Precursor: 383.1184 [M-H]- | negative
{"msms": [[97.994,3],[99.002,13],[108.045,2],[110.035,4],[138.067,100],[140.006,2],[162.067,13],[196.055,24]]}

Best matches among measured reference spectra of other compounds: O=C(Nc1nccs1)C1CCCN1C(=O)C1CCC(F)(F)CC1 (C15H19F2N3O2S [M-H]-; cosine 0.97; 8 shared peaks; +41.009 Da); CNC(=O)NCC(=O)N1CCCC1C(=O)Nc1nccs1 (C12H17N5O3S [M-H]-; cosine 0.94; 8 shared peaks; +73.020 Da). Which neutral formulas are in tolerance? C19H20N4O3S (+0.2 ppm), C20H13FN8 (+2.5 ppm), C11H24F3N2O7P (-4.3 ppm), C20H21N2O4P (+4.6 ppm), C25H21O2P (-5.8 ppm); 136 CHNOPSFCl formulas within 10 ppm. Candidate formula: C19H20N4O3S. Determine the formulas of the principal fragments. 196.055 C8H10N3OS-, 99.002 C3H3N2S-, 97.994 C3H2N2S-. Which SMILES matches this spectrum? O(C)c1ccc2[nH]cc(CC(=O)N3CCCC3C(=O)Nc3nccs3)c2c1. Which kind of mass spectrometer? Bruker timsTOF Pro 2. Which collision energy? 60 eV. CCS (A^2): 190.8.
